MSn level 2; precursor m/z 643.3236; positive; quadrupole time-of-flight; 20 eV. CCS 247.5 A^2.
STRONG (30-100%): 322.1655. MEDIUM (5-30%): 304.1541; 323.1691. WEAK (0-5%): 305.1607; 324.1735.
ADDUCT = [2M+H]+
FORMULA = C17H23NO5
FRAGMENTS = 322.1655 C17H24NO5+, 304.1541 C17H22NO4+
GROUPS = carboxylic acid; amide; benzene ring
SMILES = C(=O)(COc1ccccc1C)NCC(C(=O)O)C1CCOCC1
